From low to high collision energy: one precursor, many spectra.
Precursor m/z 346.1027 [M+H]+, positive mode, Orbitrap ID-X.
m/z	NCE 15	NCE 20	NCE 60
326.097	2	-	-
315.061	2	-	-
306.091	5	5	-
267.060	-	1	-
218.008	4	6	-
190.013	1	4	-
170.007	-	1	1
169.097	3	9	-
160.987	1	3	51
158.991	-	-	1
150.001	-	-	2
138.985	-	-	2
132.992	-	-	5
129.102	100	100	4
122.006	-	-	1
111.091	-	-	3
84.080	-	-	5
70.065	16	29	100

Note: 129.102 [C6H13N2O+] is the top peak at low CE, replaced by 70.065 [C4H8N+] once the energy is high.
Fragments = 160.987 C6H3F2OS+; 129.102 C6H13N2O+; 70.065 C4H8N+
Formula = C14H17F2N3O3S
Smiles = CNC(=O)C1CCCN1C(=O)CNC(=O)c1ccsc1C(F)F
